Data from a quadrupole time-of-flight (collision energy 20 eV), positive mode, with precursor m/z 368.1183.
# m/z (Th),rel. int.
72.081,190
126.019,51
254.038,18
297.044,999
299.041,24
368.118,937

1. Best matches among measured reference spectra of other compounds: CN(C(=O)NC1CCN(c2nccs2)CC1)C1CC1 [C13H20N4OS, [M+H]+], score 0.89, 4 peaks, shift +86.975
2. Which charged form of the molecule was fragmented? [M+H]+
3. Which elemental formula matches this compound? C17H19ClFN3O3
4. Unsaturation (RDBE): 9
5. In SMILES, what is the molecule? C(NC(=O)c1cc(OC)no1)C(c1c(F)cccc1Cl)N1CCCC1
6. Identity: N-[2-(2-chloro-6-fluorophenyl)-2-(pyrrolidin-1-yl)ethyl]-3-methoxy-1,2-oxazole-5-carboxamide
